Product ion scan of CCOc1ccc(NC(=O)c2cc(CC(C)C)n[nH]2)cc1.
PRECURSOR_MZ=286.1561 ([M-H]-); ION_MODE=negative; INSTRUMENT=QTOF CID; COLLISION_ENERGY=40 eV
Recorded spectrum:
65.015 <5>
81.046 <4>
107.038 <100>
123.093 <19>
130.053 <4>
131.038 <63>
134.024 <19>
150.080 <13>
256.110 <8>
257.117 <42>
Collision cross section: 180.9
